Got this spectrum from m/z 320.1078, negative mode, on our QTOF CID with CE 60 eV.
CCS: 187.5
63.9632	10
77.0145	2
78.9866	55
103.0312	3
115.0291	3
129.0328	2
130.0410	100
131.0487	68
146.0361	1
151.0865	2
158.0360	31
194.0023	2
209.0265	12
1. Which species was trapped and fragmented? [M-H]-
2. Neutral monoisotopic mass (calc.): 321.1147
3. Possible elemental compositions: C15H19N3O3S (+1.1 ppm), C12H20FN3O4S (-2.4 ppm), C13H24NO4PS (-4.0 ppm), C11H21ClN5O2P (+9.1 ppm); 51 CHNOPSFCl formulas within 10 ppm
4. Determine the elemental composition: C15H19N3O3S
5. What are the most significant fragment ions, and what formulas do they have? 158.0360 C8H4N3O-; 130.0410 C7H4N3-; 78.9866 CH3O2S-; 63.9632 O2S-
6. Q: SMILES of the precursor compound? c1(-c2noc(CC3CCCC3)n2)ccc(NS(C)(=O)=O)cc1
